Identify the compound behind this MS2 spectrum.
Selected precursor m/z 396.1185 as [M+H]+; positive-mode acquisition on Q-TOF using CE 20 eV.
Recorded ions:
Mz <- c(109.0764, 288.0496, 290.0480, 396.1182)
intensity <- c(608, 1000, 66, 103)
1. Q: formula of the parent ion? C21H19FN3O2S+
2. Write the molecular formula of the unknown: C21H18FN3O2S
3. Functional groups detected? amide; benzene ring; pyridine; thiophene; aryl fluoride
4. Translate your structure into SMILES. C1Cc2sc(NC(=O)c3ccccc3F)c(C(=O)NCc3cccnc3)c2C1
